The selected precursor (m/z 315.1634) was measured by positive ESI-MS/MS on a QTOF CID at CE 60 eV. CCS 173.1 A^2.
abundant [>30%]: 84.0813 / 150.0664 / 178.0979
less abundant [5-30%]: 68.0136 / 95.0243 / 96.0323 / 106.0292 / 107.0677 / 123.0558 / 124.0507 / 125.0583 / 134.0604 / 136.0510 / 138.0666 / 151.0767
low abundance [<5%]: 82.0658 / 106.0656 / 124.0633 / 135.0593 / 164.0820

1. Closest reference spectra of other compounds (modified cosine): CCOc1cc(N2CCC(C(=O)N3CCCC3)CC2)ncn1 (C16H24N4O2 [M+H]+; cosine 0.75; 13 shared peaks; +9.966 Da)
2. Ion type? [M+H]+
3. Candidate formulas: C13H27FO5S (-0.6 ppm), C14H20F2N4O2 (+2.2 ppm), C14H28F2OS2 (+3.7 ppm), C9H21ClF2N8 (+4.9 ppm); 31 CHNOPSFCl formulas within 10 ppm
4. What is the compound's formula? C14H20F2N4O2
5. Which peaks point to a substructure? 84.0813 = tetrahydropyridinium (piperidine type)
6. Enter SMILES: CCOc1cc(N2CCCCC2C(=O)NCC(F)F)ncn1
